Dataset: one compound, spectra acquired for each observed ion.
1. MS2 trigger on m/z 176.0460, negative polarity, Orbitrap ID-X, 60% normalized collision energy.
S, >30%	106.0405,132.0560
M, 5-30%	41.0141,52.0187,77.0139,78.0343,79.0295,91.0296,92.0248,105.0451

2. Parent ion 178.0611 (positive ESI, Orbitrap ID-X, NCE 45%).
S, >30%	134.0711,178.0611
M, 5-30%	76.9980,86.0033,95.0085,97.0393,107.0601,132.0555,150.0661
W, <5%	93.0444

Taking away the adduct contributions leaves 177.0533 from 176.0460 as [M-H]-; 177.0538 from 178.0611 as [M+H]+.
formula: C8H7N3O2
fragments: from the [M-H]- precursor, 132.0560 C7H6N3-
name: 2-methylimidazo[1,2-a]pyrimidine-3-carboxylic acid
smiles: Cc1nc2ncccn2c1C(=O)O
